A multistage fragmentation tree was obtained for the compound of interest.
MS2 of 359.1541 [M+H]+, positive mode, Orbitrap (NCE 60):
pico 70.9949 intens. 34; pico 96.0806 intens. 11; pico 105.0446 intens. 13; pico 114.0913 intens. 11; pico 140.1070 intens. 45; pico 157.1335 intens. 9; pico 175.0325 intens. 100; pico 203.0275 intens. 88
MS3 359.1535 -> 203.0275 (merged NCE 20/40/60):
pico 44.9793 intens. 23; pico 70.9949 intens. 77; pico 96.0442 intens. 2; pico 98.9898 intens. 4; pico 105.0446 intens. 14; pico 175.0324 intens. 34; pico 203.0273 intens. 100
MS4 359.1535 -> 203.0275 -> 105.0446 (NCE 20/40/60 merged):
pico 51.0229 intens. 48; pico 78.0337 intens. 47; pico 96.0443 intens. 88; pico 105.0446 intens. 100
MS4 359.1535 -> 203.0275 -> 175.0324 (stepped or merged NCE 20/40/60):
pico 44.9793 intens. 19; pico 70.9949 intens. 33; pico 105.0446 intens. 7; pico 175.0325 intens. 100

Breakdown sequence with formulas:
C18H23N4O2S+ -(C8H16N2O)-> C10H7N2OS+ -(C4H2OS)-> C6H5N2+
C18H23N4O2S+ -(C8H16N2O)-> C10H7N2OS+ -(CO)-> C9H7N2S+
- Anyone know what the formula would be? C18H22N4O2S
- Structure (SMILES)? c1(-c2ccccn2)nc(CC(=O)NCC2CN3CCCC3CO2)cs1
